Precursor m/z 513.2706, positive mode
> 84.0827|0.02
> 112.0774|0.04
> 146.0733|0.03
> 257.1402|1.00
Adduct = [2M+H]+
Neutral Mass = 256.1324
Formula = C14H16N4O
Diagnostic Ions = 84.0827 = tetrahydropyridinium (piperidine type)
Groups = lactam, benzene ring
Smiles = CN1CCCC(n2cc(-c3ccccc3)nn2)C1=O
Name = 1-methyl-3-(4-phenyl-1H-1,2,3-triazol-1-yl)piperidin-2-one
Instrument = Bruker timsTOF Pro 2
Collision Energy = 40 eV
Ccs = 219.7
